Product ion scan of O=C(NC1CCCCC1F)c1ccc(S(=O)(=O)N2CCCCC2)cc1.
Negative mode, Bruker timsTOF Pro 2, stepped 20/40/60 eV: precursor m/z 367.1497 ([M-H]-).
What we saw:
347.144 -> I=100 (C18H23N2O3S-), 224.076 -> I=44, 367.149 -> I=33 (C18H24FN2O3S-), 139.996 -> I=28, 139.992 -> I=23, 148.045 -> I=18 (C5H10NO2S-), 319.111 -> I=9 (C16H19N2O3S-), 225.070 -> I=3 (C10H13N2O2S-)
